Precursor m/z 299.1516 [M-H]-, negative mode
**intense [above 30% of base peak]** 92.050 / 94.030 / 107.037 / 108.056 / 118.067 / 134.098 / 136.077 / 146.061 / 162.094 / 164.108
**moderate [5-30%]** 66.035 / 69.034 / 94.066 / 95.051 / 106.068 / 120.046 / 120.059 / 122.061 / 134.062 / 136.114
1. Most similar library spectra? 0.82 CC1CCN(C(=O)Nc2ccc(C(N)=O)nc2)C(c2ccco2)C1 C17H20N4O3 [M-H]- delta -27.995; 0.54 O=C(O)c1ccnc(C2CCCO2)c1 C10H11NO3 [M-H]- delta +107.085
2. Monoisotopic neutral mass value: 300.1586
3. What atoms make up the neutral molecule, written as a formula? C16H20N4O2
4. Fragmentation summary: 164.108 C10H14NO-, 146.061 C9H8NO-, 136.077 C8H10NO-, 118.067 C8H8N-, 94.030 C5H4NO-
5. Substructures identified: urea, piperidine, furan
6. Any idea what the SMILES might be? Cc1nnccc1NC(=O)N1CCC(C)CC1c1ccco1
7. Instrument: Bruker timsTOF Pro 2
8. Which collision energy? 60 eV
9. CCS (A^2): 176.1
